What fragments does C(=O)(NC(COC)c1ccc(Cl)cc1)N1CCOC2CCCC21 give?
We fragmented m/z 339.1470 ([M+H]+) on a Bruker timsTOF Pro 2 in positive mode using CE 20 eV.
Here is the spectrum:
strong (>30%): 128.1076 [C7H14NO+] 154.0868 [C8H12NO2+] 169.0420 [C9H10ClO+] 171.1134 [C8H15N2O2+]
medium (5-30%): 307.1211 [C16H20ClN2O2+] 339.1476 [C17H24ClN2O3+]
Ion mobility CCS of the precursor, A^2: 182.2
